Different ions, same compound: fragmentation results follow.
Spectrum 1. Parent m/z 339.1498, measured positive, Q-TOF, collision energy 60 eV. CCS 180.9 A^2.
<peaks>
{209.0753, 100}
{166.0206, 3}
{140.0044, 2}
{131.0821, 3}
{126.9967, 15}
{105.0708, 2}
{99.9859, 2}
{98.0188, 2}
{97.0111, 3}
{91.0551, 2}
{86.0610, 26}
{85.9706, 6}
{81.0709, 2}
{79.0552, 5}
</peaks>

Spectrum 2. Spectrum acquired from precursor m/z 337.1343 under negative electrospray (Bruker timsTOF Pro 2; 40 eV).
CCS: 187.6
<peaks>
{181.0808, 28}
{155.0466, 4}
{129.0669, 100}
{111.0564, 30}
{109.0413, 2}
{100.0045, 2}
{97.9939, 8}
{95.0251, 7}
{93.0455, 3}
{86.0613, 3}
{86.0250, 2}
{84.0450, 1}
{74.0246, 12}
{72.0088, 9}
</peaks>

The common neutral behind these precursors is 338.1425 from 339.1498 as [M+H]+; 338.1416 from 337.1343 as [M-H]-.
Formula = C15H22N4O3S
Fragments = from the [M-H]- precursor, 181.0808 C9H13N2S-; 129.0669 C5H9N2O2-; 111.0564 C5H7N2O-; 74.0246 C2H4NO2-; 72.0088 C2H2NO2-
Smiles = NC(=O)C1CN(C(=O)Nc2ncc(C3CCCCC3)s2)CCO1
